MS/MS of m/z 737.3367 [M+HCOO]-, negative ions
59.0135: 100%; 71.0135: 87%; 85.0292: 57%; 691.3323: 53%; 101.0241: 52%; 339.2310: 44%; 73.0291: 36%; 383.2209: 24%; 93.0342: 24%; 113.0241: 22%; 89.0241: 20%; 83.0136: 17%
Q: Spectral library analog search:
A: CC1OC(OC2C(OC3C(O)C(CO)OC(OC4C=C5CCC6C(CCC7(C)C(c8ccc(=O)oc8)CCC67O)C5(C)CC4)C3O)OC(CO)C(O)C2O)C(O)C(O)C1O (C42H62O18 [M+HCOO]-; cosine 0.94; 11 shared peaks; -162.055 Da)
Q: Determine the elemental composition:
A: C36H52O13
Q: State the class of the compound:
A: Steroids and steroid derivatives / Steroid lactones
Q: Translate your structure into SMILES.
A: CC1OC(OC2C(CO)OC(OC3C=C4CCC5C(CCC6(C)C(c7ccc(=O)oc7)CCC56O)C4(C)CC3)C(O)C2O)C(O)C(O)C1O
Q: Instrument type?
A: Orbitrap ID-X
Q: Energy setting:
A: stepped or merged NCE 15/20/60
